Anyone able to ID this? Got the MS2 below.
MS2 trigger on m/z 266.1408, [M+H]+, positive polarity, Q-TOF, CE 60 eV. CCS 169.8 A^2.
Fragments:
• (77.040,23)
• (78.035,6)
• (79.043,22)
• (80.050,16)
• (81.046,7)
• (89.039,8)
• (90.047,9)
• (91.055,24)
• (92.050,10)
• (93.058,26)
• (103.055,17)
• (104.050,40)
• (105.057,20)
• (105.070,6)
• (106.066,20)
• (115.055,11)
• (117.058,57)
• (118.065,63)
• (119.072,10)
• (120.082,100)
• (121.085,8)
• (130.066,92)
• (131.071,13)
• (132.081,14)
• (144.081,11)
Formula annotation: C15H15N5. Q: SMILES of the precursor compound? N#Cc1cc(N2CCCC(c3ccncc3)C2)ncn1.
